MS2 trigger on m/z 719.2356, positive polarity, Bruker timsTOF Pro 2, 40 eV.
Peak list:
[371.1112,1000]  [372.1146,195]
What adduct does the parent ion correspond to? [2M+Na]+
What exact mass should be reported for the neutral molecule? 348.1222
Formula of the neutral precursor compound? C19H16N4O3
